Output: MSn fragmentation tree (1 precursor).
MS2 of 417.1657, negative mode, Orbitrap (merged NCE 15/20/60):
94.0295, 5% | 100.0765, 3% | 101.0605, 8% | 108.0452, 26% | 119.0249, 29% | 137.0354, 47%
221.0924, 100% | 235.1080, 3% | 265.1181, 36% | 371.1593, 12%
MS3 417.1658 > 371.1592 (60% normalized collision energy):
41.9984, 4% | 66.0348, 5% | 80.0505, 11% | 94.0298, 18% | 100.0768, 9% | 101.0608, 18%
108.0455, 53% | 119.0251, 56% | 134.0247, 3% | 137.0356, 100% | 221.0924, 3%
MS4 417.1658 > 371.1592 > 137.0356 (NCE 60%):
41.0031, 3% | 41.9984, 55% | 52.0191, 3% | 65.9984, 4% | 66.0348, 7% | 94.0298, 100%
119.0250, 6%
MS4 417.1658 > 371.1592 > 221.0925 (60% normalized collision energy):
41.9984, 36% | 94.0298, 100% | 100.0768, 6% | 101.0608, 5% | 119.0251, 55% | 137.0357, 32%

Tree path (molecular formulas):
C21H25N2O7- -(CH2O2)-> C20H23N2O5- -(C9H10O2)-> C11H13N2O3-
Question: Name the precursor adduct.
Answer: [M+HCOO]-
Question: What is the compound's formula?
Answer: C20H24N2O5
Question: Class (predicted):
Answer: Pyridinecarboxylic acids and derivatives
Question: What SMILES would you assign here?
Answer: CC(C)CC(=O)NCCn1cc(C(=O)O)c(=O)cc1C(O)c1ccccc1
